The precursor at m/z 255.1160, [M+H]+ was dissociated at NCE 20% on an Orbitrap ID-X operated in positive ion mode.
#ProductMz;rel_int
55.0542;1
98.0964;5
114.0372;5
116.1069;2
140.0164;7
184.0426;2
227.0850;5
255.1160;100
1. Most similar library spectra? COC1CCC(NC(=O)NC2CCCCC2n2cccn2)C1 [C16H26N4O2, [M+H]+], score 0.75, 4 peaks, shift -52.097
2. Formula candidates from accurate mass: C12H18N2O2S (-0.7 ppm), C10H20FO4P (+1.6 ppm), C10H12F2N6 (-1.7 ppm), C7H19ClN6S (+2.7 ppm), C9H16F2N2O4 (+3.6 ppm); 8 CHNOPSFCl formulas within 5 ppm
3. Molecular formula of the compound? C12H18N2O2S
4. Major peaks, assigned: 227.0850 C10H15N2O2S+, 140.0164 C6H6NOS+, 114.0372 C5H8NS+, 98.0964 C6H12N+
5. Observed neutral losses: C2H4 (ethylene) to 227.0850
6. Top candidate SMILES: Cc1nc(C)c(C(=O)N(CCO)C2CCC2)s1
